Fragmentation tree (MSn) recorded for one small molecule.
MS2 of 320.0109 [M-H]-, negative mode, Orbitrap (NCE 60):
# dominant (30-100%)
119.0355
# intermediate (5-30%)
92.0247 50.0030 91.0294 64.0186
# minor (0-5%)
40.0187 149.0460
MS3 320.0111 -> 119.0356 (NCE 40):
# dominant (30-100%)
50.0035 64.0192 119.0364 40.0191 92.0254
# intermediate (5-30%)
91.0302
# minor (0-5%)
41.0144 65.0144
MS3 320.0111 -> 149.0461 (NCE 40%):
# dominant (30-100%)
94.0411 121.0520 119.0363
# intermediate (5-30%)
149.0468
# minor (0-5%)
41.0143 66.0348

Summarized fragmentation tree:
C13H8Cl2N5O- -(C8H5Cl2NO)-> C5H3N4-
C13H8Cl2N5O- -(C7H3Cl2N)-> C6H5N4O-
formula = C13H9Cl2N5O
smiles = O=C(NCc1ccc(Cl)cc1Cl)c1ccc2nncn2n1
